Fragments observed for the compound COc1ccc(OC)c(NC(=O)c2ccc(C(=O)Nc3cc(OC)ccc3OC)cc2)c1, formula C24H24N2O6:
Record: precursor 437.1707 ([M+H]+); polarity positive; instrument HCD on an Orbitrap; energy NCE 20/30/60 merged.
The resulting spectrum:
intense [> 30 %]: 284.092	225.078 | moderate [5–30 %]: 257.068	256.097	255.089	241.073	213.078	104.025
